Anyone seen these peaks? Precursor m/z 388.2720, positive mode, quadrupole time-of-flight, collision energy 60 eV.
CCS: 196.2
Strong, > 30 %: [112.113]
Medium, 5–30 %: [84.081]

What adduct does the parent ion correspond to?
[M+H]+
Which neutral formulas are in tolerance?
C13H35ClFN9O (+2.6 ppm), C21H33N5O2 (+3.4 ppm), C18H34F5N3 (-6.6 ppm), C16H33F4N5O (+6.7 ppm); 20 CHNOPSFCl formulas within 10 ppm
Which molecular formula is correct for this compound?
C21H33N5O2
Annotate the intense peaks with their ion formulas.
112.113 C7H14N+, 84.081 C5H10N+
So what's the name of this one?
N-[1-(1-ethylpiperidine-2-carbonyl)azepan-4-yl]-N-[(pyrimidin-5-yl)methyl]acetamide
SMILES:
n1cncc(CN(C(C)=O)C2CCCN(C(=O)C3CCCCN3CC)CC2)c1
